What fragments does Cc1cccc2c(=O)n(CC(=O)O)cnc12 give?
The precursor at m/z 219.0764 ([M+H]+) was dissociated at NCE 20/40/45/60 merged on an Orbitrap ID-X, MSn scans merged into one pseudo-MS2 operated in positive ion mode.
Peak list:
63.023	10
65.038	23
79.054	18
89.038	21
91.054	55
106.065	10
116.049	28
117.057	11
118.065	60
144.044	12 [C9H6NO+]
161.071	100 [C9H9N2O+]
219.077	38 [C11H11N2O3+]
